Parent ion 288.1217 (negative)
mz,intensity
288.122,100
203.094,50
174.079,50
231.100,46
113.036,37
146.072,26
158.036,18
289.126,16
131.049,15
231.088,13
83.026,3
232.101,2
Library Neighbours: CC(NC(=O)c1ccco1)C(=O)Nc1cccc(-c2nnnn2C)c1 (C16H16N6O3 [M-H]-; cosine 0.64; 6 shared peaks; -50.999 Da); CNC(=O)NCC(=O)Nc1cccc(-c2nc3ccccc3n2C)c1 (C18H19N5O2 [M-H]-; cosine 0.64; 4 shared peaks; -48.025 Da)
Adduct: [M-H]-
Candidate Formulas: C12H15N7O2 (+0.9 ppm), C8H20FN3O7 (+1.6 ppm), C11H19F4NO3 (-3.9 ppm), C10H14F3N7 (+9.3 ppm); 25 CHNOPSFCl formulas within 10 ppm
Formula: C12H15N7O2
Smiles: Cn1nnnc1-c1cccc(NC(=O)CNC(=O)CN)c1
Instrument: Bruker timsTOF Pro 2
Collision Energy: 20 eV
Ccs: 170.3
